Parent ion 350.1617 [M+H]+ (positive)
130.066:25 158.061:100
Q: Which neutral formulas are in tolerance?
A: C19H19N5O2 (+1.6 ppm), C18H23NO6 (+5.4 ppm), C14H25FN3O4P (-6.4 ppm); 55 CHNOPSFCl formulas within 10 ppm
Q: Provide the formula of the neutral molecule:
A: C19H19N5O2
Q: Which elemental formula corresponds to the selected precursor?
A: C19H20N5O2+
Q: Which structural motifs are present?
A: amide; tertiary amine; benzene ring; pyridine; piperazine
Q: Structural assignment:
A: O=C(c1cnccn1)N1CCN(Cc2cc3ccccc3[nH]c2=O)CC1
Q: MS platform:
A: Bruker timsTOF Pro 2
Q: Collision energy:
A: 40 eV
Q: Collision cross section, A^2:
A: 188.0
